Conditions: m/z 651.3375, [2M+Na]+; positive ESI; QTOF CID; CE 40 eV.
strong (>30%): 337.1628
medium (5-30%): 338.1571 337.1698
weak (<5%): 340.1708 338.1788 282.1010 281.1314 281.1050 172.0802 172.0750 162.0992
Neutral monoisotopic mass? 314.1743
Predicted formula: C17H22N4O2
rdbe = 9
Suggested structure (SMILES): CC(C)(C)n1nccc1NC(=O)NC1c2ccccc2CC1O
